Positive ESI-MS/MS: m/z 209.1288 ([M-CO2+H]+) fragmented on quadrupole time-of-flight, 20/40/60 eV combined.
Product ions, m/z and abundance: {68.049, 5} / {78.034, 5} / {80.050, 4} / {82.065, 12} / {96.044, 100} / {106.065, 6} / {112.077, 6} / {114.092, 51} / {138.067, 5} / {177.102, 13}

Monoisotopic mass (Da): 252.1110
Elemental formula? C12H16N2O4
Elemental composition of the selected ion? C11H17N2O2+
In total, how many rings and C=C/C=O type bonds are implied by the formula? 6
Which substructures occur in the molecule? carboxylic acid, amide, pyrrolidine
Assigned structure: Cc1noc(C)c1CC(=O)N1CCC(C(=O)O)C1
What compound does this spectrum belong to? 1-[2-(3,5-dimethyl-1,2-oxazol-4-yl)acetyl]pyrrolidine-3-carboxylic acid
